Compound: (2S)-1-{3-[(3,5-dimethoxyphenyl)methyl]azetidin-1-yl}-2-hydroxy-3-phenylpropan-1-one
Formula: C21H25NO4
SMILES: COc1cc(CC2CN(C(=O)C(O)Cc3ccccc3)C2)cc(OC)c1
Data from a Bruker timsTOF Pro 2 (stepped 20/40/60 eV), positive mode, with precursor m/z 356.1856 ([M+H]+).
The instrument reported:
>30%: 191.107	189.092	208.134 | 5-30%: 356.186	176.084	103.054	160.089	121.065	161.060	159.081	145.065	105.070	234.113	131.050	91.054	133.065	144.058	175.076	77.039	117.070
